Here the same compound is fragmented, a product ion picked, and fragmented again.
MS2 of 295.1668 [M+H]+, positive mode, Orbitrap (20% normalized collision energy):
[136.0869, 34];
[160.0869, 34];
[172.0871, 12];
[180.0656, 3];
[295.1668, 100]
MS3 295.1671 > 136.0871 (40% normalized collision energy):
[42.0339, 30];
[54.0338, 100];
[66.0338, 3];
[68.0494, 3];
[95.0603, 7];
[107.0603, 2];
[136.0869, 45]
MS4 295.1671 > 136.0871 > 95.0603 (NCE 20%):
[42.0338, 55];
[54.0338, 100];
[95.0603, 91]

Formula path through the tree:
C16H19N6+ -(C9H9N3)-> C7H10N3+ -(C2H3N)-> C5H7N2+
{"formula": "C16H18N6", "smiles": "Cc1cc(NCc2nnc(-c3ccccc3)n2C)nc(C)n1"}
